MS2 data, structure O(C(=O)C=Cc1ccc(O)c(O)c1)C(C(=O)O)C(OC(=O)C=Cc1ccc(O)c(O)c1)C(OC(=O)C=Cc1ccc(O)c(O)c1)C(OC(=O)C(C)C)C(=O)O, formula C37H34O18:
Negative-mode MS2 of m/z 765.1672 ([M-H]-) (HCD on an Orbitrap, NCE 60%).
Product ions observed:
strong (>30%): 85.029
medium (5-30%): 57.034 87.045 129.019 135.045 179.034 191.019
weak (<5%): 59.014 84.021 111.008 147.030 155.071 161.024
